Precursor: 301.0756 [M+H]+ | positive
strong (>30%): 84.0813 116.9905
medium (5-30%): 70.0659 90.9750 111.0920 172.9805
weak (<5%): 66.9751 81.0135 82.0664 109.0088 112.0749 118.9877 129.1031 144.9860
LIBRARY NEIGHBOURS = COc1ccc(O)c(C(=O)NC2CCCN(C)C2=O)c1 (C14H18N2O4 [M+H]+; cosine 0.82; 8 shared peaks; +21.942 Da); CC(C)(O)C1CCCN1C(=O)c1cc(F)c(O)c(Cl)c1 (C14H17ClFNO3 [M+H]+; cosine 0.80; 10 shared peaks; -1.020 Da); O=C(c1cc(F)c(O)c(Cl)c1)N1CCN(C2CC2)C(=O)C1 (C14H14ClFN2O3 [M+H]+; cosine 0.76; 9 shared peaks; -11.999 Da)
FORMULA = C13H14ClFN2O3
FRAGMENTS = 172.9805 C7H3ClFO2+; 116.9905 C5H3ClF+; 111.0920 C6H11N2+; 84.0813 C5H10N+; 70.0659 C4H8N+
DIAGNOSTIC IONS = 84.0813 = tetrahydropyridinium (piperidine type)
SMILES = CN1CCCC(NC(=O)c2cc(F)cc(Cl)c2O)C1=O
INSTRUMENT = Bruker timsTOF Pro 2
COLLISION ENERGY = 60 eV
CCS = 162.8
